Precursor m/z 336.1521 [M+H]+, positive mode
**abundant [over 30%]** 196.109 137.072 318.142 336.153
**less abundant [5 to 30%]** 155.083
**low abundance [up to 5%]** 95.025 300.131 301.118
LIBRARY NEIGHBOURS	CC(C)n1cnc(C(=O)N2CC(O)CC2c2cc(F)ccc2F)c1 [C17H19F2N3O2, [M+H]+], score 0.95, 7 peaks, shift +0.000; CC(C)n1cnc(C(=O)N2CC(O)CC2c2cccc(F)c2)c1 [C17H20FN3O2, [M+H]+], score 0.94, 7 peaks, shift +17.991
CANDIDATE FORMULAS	C12H25N5O2S2 (-0.4 ppm), C17H19F2N3O2 (+0.9 ppm), C10H24F3N5S2 (+6.9 ppm), C13H25ClF3NO3 (-8.0 ppm); 46 CHNOPSFCl formulas within 10 ppm
FORMULA	C17H19F2N3O2
PRECURSOR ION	C17H20F2N3O2+
SMILES	c1c(C2CC(O)CN2C(=O)c2cn(C(C)C)cn2)ccc(F)c1F
INSTRUMENT	Bruker timsTOF Pro 2
COLLISION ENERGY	20 eV
CCS	175.5
